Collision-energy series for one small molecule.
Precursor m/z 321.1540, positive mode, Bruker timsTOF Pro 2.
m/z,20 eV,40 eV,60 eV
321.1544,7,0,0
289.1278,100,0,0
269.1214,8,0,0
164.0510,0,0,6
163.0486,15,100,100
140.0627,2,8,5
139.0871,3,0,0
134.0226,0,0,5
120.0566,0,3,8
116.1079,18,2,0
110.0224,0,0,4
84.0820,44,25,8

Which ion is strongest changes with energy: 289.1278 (C12H16F3N4O+) at the low end, 163.0486 (C6H6F3N2+) at the high end.
ADDUCT	[M+H]+
FRAGMENTS	289.1278 C12H16F3N4O+, 163.0486 C6H6F3N2+, 116.1079 C6H14NO+, 84.0820 C5H10N+
FORMULA	C13H19F3N4O2
SMILES	COC1(CNC(=O)NCc2cn(C)nc2C(F)(F)F)CCC1
